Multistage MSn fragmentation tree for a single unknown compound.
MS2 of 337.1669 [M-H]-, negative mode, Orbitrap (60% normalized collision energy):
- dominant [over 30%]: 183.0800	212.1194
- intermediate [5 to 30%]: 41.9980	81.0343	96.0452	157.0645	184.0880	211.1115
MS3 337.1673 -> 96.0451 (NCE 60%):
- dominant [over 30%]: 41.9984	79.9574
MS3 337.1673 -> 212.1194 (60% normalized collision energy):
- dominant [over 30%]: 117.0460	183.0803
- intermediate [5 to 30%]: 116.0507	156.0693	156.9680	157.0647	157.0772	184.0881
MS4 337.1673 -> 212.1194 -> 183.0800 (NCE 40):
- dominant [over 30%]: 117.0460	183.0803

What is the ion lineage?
C19H21N4O2- -(C14H15N3O)-> C5H6NO-
C19H21N4O2- -(C6H7NO2)-> C13H14N3- -(C2H5)-> C11H9N3-
Q: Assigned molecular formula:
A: C19H22N4O2
Q: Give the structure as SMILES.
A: c1cc(-c2ncc3n2CCCC3)ccc1NC(=O)C1CCCC(=O)N1
